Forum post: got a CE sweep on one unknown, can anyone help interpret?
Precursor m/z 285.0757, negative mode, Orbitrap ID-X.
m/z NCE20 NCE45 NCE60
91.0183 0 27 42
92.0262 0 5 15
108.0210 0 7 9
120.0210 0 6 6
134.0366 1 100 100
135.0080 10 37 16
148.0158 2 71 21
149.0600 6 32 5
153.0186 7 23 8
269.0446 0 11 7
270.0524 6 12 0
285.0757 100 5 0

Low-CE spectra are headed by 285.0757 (C16H13O5-); high-CE spectra are headed by 134.0366 (C8H6O2-).
1. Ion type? [M-H]-
2. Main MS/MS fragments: 270.0524 C15H10O5-; 269.0446 C15H9O5-; 149.0600 C9H9O2-; 135.0080 C7H3O3-; 134.0366 C8H6O2-; 92.0262 C6H4O-; 91.0183 C6H3O-
3. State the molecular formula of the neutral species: C16H14O5
4. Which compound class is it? Linear 1,3-diarylpropanoids
5. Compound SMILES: COc1cc(C=CC(=O)c2ccc(O)cc2O)ccc1O
6. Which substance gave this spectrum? Homobutein
7. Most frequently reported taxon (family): Fabaceae
